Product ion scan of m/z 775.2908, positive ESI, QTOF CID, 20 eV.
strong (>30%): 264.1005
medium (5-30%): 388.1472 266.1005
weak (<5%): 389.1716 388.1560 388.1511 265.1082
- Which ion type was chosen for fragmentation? [2M+H]+
- Molecular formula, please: C19H21N3O6
- Annotation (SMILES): COc1cc(C2C(C(=O)OC(C)C)=C(C)Nc3[nH]c(=O)[nH]c(=O)c32)ccc1O
